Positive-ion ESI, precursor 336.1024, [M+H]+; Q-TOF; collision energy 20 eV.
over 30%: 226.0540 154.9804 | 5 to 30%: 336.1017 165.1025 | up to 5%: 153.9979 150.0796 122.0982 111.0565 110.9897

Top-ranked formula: C15H17N3O4S. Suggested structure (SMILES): C(=O)(O)c1ccc(C(=O)NC(c2nc(C3CC3)no2)C(C)C)s1.
